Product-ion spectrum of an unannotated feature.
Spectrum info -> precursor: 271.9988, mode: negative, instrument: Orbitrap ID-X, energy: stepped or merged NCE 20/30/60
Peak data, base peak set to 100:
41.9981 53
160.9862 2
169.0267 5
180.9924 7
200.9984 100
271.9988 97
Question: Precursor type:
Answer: [M-H]-
Question: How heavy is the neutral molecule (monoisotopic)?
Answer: 273.0071
Question: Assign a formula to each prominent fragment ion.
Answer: 200.9984 C9H4F3S-; 180.9924 C9H3F2S-; 169.0267 C9H4F3-; 41.9981 CNO-
Question: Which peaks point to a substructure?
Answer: 41.9981 = cyanate
Question: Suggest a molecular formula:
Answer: C11H6F3NO2S
Question: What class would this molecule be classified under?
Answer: Trifluoromethylbenzenes
Question: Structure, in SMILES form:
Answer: O=C1NC(=O)C(=Cc2cccc(C(F)(F)F)c2)S1
Question: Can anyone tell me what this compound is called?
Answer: TCS-PIM-1-4a
